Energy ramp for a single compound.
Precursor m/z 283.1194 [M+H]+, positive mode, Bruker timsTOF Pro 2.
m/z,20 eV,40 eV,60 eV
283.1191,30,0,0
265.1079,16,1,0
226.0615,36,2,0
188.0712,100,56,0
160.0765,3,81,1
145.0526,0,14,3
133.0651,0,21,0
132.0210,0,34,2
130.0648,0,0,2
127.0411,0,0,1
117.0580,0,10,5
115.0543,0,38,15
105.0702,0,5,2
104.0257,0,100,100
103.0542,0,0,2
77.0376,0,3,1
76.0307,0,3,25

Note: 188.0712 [C11H10NO2+] is the top peak at low CE, replaced by 104.0257 [C5H2N3+] once the energy is high.
So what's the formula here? C15H14N4O2. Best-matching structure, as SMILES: O=C(Nc1cnccn1)c1ccc(C(=O)NC2CC2)cc1.
